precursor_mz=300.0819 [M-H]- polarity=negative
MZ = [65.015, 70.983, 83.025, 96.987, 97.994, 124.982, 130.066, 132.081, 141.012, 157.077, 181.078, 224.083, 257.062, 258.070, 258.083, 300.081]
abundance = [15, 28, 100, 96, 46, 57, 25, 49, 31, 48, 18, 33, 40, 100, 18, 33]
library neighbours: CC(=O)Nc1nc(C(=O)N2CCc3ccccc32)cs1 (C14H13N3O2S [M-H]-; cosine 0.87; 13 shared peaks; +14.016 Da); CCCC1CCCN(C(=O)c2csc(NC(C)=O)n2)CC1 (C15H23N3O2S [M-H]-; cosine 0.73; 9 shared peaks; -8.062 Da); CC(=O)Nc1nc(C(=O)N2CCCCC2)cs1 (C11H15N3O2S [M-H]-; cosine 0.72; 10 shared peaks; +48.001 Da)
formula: C15H15N3O2S
fragments: 258.070 C13H12N3OS-, 132.081 C9H10N-, 124.982 C4HN2OS-, 97.994 C3H2N2S-, 96.987 C3HN2S-
neutral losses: C2H2O (ketene) to 258.070
smiles: c1ccc2c(c1)N(C(=O)c1csc(NC(C)=O)n1)C(C)C2
name: N-[4-(2-methyl-2,3-dihydro-1H-indole-1-carbonyl)-1,3-thiazol-2-yl]acetamide
instrument: Bruker timsTOF Pro 2
collision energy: 40 eV
ccs: 172.5
